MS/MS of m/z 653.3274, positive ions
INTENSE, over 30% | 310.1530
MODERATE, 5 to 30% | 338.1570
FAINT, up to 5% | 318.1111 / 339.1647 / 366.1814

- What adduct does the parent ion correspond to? [2M+Na]+
- what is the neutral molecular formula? C16H21N5O2
- Assign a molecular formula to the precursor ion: C32H42N10NaO4+
- Any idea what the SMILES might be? c1(-c2nnn(CC(=O)N3CC(C)OC(C)C3)n2)ccc(C)cc1
- Compound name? 1-(2,6-dimethylmorpholin-4-yl)-2-[5-(4-methylphenyl)-2H-1,2,3,4-tetrazol-2-yl]ethan-1-one
- Instrument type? Bruker timsTOF Pro 2
- Energy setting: 40 eV
- Collision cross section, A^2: 256.4
